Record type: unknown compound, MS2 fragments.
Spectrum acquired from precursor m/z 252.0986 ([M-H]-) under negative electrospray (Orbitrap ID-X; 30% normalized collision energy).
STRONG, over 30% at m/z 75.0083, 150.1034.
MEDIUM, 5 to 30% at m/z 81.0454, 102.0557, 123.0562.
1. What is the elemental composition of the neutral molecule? C11H15N3O4
2. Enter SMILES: CCN1C(=O)COC(C(=O)O)C1c1ccnn1C
